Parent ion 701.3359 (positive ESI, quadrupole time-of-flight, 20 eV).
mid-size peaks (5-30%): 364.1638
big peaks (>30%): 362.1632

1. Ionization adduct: [2M+Na]+
2. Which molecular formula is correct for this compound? C15H25N5O2S
